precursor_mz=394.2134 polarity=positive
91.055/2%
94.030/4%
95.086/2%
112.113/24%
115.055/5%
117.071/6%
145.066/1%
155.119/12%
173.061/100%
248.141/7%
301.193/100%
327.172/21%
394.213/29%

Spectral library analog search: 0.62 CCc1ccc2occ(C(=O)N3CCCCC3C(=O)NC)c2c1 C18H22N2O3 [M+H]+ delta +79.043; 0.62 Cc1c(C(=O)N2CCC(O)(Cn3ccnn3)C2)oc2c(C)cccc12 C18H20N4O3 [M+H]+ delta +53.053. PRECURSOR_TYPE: [M+H]+. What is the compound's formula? C23H27N3O3. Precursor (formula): C23H28N3O3+. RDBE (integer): 12. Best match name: 3,7-dimethyl-N-{2-[1-(1H-pyrrole-2-carbonyl)piperidin-3-yl]ethyl}-1-benzofuran-2-carboxamide. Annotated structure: Cc1c(C(=O)NCCC2CCCN(C(=O)c3ccc[nH]3)C2)oc2c(C)cccc12. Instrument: Bruker timsTOF Pro 2. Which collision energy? stepped 20/40/60 eV. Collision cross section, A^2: 199.6.
